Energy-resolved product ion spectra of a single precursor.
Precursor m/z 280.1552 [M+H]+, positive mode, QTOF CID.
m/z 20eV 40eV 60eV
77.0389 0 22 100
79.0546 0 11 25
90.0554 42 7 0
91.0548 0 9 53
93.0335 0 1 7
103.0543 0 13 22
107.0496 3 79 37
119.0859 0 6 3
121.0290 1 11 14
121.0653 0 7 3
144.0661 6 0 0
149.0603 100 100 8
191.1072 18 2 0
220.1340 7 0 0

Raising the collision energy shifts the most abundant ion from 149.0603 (C9H9O2+) to 77.0389 (C6H5+).
{"fragments": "191.1072 C12H15O2+, 149.0603 C9H9O2+, 107.0496 C7H7O+, 103.0543 C8H7+, 91.0548 C7H7+, 90.0554 C3H8NO2+, 79.0546 C6H7+, 77.0389 C6H5+", "formula": "C15H21NO4", "smiles": "COC(=O)CNC(=O)CCOc1ccc(C(C)C)cc1", "name": "methyl 2-{3-[4-(propan-2-yl)phenoxy]propanamido}acetate"}
